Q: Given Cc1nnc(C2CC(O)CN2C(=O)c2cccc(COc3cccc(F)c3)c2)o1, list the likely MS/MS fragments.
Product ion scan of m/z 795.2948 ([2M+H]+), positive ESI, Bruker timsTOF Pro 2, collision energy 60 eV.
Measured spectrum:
# m/z	rel_int
68.0493	21
69.0473	4
90.0533	3
118.0422	3
160.0386	9
229.0655	100
